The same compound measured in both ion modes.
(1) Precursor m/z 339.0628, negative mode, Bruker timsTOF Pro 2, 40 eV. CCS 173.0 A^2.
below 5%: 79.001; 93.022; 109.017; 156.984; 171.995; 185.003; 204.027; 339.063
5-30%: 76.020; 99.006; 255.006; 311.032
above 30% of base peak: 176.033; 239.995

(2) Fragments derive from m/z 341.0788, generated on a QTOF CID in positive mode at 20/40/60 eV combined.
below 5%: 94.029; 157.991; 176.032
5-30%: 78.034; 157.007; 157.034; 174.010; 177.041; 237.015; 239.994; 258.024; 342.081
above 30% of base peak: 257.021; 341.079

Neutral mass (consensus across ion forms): 340.0701 from 339.0628 as [M-H]-, 340.0715 from 341.0788 as [M+H]+
{"formula": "C12H15F3N2O4S", "fragments": "from the [M-H]- precursor, 255.006 C7H6F3N2O3S-, 239.995 C7H5F3NO3S-, 176.033 C7H5F3NO-, 99.006 C2H2F3O-, 76.020 C5H2N-", "smiles": "O=S(=O)(NC1(CO)CCC1)c1ccc(OCC(F)(F)F)nc1"}
